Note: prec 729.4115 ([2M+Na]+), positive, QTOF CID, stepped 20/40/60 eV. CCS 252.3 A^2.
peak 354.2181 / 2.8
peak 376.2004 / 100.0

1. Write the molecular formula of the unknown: C21H27N3O2
2. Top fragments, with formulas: 376.2004 C21H27N3NaO2+
